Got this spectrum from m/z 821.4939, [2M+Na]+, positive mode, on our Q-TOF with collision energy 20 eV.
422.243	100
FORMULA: C23H33N3O3
FRAGMENTS: 422.243 C23H33N3NaO3+
